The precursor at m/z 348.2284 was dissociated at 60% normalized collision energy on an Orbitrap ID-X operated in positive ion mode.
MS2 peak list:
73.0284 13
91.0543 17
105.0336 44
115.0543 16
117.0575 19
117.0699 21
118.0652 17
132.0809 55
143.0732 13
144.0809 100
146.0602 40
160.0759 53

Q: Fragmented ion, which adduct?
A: [M+H]+
Q: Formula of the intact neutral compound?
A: C19H29N3O3
Q: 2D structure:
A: CC(C)(O)CN1CCN(C(=O)c2ccccc2N2CCOCC2)CC1
